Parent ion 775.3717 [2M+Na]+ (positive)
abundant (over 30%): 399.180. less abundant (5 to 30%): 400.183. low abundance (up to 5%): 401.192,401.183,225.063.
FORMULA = C22H24N4O2
PRECURSOR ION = C44H48N8NaO4+
INSTRUMENT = Bruker timsTOF Pro 2
COLLISION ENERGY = 20/40/60 eV combined
CCS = 276.6
